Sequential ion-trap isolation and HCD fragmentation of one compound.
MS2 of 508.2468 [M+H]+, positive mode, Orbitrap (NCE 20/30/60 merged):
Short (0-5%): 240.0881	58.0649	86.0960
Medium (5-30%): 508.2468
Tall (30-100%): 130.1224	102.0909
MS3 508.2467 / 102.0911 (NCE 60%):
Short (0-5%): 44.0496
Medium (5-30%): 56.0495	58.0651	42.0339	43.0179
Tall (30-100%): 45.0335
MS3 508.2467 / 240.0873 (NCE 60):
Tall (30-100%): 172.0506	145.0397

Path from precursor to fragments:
C26H31FN7O3+, minus C21H19FN6O2 gives C5H12NO+
C26H31FN7O3+, minus C14H21FN2O2 gives C12H10N5O+
FORMULA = C26H30FN7O3
CLASS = Organoheterocyclic compounds > Diazanaphthalenes > Benzodiazines
NAME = barasertib-HQPA
SMILES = CCN(CCO)CCCOc1ccc2c(Nc3cc(CC(=O)Nc4cccc(F)c4)[nH]n3)ncnc2c1
